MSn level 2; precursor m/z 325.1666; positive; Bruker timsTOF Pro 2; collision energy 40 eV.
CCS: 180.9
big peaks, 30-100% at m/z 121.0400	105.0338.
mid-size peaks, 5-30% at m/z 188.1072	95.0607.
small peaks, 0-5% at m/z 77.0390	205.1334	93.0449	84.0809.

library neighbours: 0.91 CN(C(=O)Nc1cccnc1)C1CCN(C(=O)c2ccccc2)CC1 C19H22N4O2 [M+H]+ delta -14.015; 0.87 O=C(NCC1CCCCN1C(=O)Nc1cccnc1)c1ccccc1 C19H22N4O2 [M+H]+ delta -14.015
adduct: [M+H]+
neutral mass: 324.1586
formula: C18H20N4O2
fragments: 188.1072 C12H14NO+; 121.0400 C6H5N2O+; 105.0338 C7H5O+; 95.0607 C5H7N2+; 77.0390 C6H5+
groups: amide, urea, benzene ring, pyridine, piperidine
smiles: O=C(Nc1ccncc1)NC1CCCN(C(=O)c2ccccc2)C1
